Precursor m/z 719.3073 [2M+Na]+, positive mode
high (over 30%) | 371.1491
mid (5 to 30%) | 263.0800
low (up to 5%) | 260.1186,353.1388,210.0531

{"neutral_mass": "348.1586", "formula": "C20H20N4O2", "fragments": "263.0800 C14H12N2NaO2+", "smiles": "Cc1ccc(NC(=O)CN(C)C(=O)c2cccc3ccc(C)nc23)nc1", "instrument": "Bruker timsTOF Pro 2", "collision_energy": "stepped 20/40/60 eV", "ccs": "249.8"}
